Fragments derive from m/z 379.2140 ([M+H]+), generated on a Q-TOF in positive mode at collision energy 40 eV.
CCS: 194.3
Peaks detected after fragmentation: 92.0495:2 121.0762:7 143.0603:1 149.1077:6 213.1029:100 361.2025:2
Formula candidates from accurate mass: C16H28F2N4O4 (-3.0 ppm), C22H26N4O2 (+3.0 ppm), C12H24F2N10O2 (+4.1 ppm), C22H34OS2 (+4.3 ppm); 48 CHNOPSFCl formulas within 10 ppm. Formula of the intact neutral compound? C22H26N4O2. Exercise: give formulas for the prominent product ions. 213.1029 C13H13N2O+; 149.1077 C9H13N2+; 121.0762 C7H9N2+. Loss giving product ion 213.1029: C9H14N2O. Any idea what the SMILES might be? CC(C)c1cc(C(=O)N(CCCO)Cc2ccccn2)nn1-c1ccccc1.
